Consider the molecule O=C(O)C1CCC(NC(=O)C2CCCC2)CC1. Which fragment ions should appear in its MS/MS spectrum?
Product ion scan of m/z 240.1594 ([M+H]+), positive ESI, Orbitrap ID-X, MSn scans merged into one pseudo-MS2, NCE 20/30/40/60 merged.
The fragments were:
41.039 51 C3H5+
44.013 146 CH2NO+
55.054 181 C4H7+
69.070 241 C5H9+
79.054 66 C6H7+
81.070 225 C6H9+
83.085 116 C6H11+
97.065 27 C6H9O+
108.081 41 C7H10N+
114.091 317 C6H12NO+
126.091 999 C7H12NO+
144.102 152 C7H14NO2+
240.159 178 C13H22NO3+
